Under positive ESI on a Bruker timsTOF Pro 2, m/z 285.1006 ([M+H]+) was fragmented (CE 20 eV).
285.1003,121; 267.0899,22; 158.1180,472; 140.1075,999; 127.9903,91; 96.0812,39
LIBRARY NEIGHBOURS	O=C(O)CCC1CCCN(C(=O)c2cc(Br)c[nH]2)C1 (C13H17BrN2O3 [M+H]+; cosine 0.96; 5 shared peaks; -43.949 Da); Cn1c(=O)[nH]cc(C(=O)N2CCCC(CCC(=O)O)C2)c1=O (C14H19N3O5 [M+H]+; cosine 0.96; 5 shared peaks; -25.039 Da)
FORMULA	C13H17ClN2O3
PRECURSOR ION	C13H18ClN2O3+
SMILES	O=C(O)CCC1CCCN(C(=O)c2cc(Cl)c[nH]2)C1
